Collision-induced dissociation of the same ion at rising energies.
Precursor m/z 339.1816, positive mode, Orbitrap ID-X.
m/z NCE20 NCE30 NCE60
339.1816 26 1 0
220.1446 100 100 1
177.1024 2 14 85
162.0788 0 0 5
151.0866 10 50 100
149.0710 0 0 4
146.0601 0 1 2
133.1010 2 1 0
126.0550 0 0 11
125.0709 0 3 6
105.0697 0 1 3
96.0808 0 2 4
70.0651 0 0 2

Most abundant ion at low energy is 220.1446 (C12H18N3O+); at high energy it is 151.0866 (C8H11N2O+).
Q: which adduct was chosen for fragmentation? [M+H]+. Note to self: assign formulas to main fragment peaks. 220.1446 C12H18N3O+, 177.1024 C10H13N2O+, 151.0866 C8H11N2O+. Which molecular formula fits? C19H22N4O2. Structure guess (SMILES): COc1ccnc(N2CCN(C(C)c3nc4ccccc4o3)CC2)c1.
